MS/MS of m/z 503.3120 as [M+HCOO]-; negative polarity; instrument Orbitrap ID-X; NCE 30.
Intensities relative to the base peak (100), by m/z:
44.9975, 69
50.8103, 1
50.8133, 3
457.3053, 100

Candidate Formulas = C27H42N2O4 (-1.4 ppm), C18H41F3N8S (+2.4 ppm), C27H48ClFS (-2.5 ppm), C22H45F3N2O2S (-3.5 ppm); 27 CHNOPSFCl formulas within 5 ppm
Formula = C27H42N2O4
Precursor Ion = C28H43N2O6-
Class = Prenol lipids / Monoterpenoids
Smiles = CC12CCC(C(=O)NCCCCCNC(=O)C34CCC(C)(C(=O)C3)C4(C)C)(CC1=O)C2(C)C
